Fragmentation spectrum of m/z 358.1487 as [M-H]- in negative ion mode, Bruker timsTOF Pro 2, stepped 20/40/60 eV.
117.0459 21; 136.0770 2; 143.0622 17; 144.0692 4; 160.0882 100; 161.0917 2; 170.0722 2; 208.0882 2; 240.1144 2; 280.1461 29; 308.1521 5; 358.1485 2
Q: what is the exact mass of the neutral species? 359.1558. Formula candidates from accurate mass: C18H19F2N5O (+0.6 ppm), C10H26N5O7P (-2.8 ppm), C16H25NO8 (-5.7 ppm), C13H26FNO9 (-8.9 ppm); 62 CHNOPSFCl formulas within 10 ppm. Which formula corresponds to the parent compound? C18H19F2N5O. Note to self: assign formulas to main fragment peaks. 308.1521 C17H18N5O-, 280.1461 C17H18N3O-, 160.0882 C9H10N3-, 117.0459 C7H5N2-. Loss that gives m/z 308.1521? CF2. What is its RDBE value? 11. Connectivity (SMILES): C#CCCC1(CCC(=O)NC(C)c2nc3ccccc3n2C(F)F)N=N1.
